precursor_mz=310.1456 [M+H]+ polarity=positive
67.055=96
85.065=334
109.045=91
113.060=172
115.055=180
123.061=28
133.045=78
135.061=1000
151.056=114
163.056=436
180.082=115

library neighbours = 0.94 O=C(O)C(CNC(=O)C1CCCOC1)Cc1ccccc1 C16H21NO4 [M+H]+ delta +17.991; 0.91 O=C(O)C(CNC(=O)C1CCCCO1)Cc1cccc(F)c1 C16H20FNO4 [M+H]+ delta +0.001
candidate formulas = C10H24N5O2PS (-1.6 ppm), C16H20FNO4 (+2.2 ppm), C13H20N5O2P (+9.3 ppm); 29 CHNOPSFCl formulas within 10 ppm
formula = C16H20FNO4
smiles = O=C(O)C(CNC(=O)C1CCCOC1)Cc1cccc(F)c1
instrument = Bruker timsTOF Pro 2
collision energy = 40 eV
ccs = 167.9
